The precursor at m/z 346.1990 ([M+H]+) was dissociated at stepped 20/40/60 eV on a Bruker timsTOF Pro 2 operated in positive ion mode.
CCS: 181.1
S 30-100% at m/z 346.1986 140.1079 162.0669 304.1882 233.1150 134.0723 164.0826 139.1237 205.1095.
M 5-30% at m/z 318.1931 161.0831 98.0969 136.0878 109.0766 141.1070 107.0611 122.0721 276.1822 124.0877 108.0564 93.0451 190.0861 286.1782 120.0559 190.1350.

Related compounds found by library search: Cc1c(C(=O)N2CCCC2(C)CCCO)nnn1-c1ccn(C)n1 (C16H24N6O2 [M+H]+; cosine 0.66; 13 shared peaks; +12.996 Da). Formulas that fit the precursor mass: C16H23N7O2 (+1.2 ppm), C13H24FN7O3 (-2.2 ppm), C16H31N3OS2 (+2.5 ppm); 32 CHNOPSFCl formulas within 10 ppm. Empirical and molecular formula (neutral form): C16H23N7O2. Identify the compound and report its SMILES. CC(=O)N1CCN(C(=O)c2nnn(-c3ccn(C)n3)c2C)C(C)(C)C1.
